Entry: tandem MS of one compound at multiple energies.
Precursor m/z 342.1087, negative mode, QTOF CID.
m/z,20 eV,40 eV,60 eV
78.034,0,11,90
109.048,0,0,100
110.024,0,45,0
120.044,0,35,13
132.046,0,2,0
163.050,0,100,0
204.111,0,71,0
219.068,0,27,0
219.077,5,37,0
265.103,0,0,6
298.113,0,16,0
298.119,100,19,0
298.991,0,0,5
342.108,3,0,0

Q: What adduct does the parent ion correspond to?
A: [M-H]-
Q: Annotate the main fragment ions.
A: 298.119 C16H16N3O3-; 219.077 C11H11N2O3-; 163.050 C8H7N2O2-; 120.044 C7H6NO-; 110.024 C5H4NO2-; 78.034 C5H4N-
Q: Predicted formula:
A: C17H17N3O5
Q: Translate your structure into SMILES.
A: O=C(O)c1cccc(C(=O)NC2CCN(C(=O)c3ccoc3)CC2)n1
